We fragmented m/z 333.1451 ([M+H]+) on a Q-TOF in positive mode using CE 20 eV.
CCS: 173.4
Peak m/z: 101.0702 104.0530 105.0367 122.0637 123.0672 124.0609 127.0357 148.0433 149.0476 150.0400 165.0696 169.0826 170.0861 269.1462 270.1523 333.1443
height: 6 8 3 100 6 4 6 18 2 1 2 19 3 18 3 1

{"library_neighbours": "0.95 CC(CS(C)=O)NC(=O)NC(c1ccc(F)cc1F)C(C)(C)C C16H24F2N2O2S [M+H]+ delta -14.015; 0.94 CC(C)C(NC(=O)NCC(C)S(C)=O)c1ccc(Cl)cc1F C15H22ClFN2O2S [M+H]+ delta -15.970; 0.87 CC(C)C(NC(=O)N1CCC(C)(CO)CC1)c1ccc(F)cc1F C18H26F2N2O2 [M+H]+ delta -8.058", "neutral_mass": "332.1370", "candidate_formulas": "C15H22F2N2O2S (+2.5 ppm), C13H27F2O3PS (-2.5 ppm), C9H24N4O7S (+3.8 ppm), C14H24N2O5S (-8.3 ppm), C13H16N8O3 (+9.9 ppm); 61 CHNOPSFCl formulas within 10 ppm", "formula": "C15H22F2N2O2S", "fragments": "269.1462 C14H19F2N2O+; 169.0826 C10H11F2+; 148.0433 C5H10NO2S+; 127.0357 C7H5F2+; 122.0637 C4H12NOS+; 105.0367 C4H9OS+; 104.0530 C4H10NS+; 101.0702 C4H9N2O+", "smiles": "CC(CS(C)=O)NC(=O)NC(c1ccc(F)cc1F)C(C)C"}
